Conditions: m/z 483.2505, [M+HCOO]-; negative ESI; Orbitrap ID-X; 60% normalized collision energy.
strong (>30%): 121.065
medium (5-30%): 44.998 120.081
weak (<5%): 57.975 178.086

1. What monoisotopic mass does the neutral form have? 438.2519
2. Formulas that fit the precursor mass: C26H34N2O4 (+1.0 ppm), C16H32F2N8O4 (+1.9 ppm), C16H35FN8O3S (-3.2 ppm), C24H39FN2S2 (-3.6 ppm), C24H31FN6O (-4.7 ppm); 40 CHNOPSFCl formulas within 5 ppm
3. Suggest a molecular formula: C26H34N2O4
4. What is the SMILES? Cc1ccc(C)c(OCC(=O)NC2CCCCC2NC(=O)COc2cc(C)ccc2C)c1
